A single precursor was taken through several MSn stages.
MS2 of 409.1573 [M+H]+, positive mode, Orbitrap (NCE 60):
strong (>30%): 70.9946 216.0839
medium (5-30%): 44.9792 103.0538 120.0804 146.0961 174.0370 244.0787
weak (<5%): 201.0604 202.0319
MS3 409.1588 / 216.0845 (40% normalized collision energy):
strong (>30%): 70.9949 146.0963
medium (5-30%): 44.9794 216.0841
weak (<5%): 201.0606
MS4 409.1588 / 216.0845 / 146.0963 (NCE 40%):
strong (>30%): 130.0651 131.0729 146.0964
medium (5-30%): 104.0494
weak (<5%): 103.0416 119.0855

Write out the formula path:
C23H25N2O3S+, minus C10H11NO3 gives C13H14NS+, minus C3H2S gives C10H12N+
formula: C23H24N2O3S
smiles: CC(C)c1ccc(-c2nc(CC(=O)NC(Cc3ccccc3)C(=O)O)cs2)cc1
